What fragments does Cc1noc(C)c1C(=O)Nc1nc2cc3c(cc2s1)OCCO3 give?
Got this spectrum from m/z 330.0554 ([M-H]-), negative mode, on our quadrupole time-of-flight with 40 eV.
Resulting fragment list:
178.9920 ... 100; 207.0239 ... 24; 150.9970 ... 14; 302.0253 ... 12; 177.0127 ... 11; 274.0293 ... 6; 231.0126 ... 2
Collision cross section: 178.9
